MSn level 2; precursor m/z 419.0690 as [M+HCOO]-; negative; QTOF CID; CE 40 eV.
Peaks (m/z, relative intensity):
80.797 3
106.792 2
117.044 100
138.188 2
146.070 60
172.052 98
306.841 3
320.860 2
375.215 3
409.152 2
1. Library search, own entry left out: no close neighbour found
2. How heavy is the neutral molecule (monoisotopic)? 374.0701
3. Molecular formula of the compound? C18H16Cl2N4O
4. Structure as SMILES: O=C(NCc1ccn2ccnc2c1)N1CCc2cc(Cl)cc(Cl)c2C1
